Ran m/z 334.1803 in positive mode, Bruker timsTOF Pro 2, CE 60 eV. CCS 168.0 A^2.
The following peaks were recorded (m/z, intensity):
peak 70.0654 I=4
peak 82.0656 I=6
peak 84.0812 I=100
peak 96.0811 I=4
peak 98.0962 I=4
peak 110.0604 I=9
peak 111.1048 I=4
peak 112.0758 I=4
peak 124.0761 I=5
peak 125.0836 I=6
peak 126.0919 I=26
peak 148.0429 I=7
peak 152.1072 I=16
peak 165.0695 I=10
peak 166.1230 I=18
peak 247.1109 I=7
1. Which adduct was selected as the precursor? [M+H]+
2. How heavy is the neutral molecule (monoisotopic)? 333.1722
3. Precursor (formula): C14H28N3O4S+
4. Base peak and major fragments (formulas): 247.1109 C10H19N2O3S+, 166.1230 C10H16NO+, 165.0695 C5H13N2O2S+, 152.1072 C9H14NO+, 148.0429 C5H10NO2S+, 126.0919 C7H12NO+, 110.0604 C6H8NO+, 84.0812 C5H10N+
5. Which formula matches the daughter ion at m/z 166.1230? C10H16NO+
6. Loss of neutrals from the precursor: C4H9NO (morpholine) to 247.1109
7. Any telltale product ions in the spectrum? 84.0812 = tetrahydropyridinium (piperidine type)
8. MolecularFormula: C14H27N3O4S
9. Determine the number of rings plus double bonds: 3
10. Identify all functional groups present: amide, tertiary amine, sulfonamide, piperidine, morpholine
11. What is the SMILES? O1CCN(CCCCC(=O)N2CCCC(S(N)(=O)=O)C2)CC1
12. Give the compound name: 1-[5-(morpholin-4-yl)pentanoyl]piperidine-3-sulfonamide
